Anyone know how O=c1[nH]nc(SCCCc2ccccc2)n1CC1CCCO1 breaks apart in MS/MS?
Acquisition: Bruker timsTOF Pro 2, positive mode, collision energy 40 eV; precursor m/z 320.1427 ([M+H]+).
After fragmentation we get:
91.055[100], 118.007[36], 236.086[12], 85.065[10], 105.070[8], 67.055[7], 123.027[7], 131.086[7], 119.086[6], 117.070[5], 184.055[2]
Collision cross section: 172.5
